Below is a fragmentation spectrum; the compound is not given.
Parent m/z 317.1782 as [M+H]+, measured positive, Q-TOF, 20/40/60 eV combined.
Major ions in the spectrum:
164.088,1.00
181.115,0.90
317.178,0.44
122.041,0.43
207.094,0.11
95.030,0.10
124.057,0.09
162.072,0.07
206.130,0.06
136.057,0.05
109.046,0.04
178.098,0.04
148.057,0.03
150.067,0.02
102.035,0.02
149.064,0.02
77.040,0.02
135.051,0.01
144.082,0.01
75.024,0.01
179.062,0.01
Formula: C17H21FN4O
Smiles: N#CC1(CNC(=O)NC2CCN(c3ccccc3F)C2)CCC1
